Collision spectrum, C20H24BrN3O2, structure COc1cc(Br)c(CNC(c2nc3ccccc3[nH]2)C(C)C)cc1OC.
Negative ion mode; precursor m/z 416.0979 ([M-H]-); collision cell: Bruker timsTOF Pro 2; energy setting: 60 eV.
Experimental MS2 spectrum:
mz,intensity
78.919,100
130.051,76
108.044,42
283.093,2
Collision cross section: 196.0
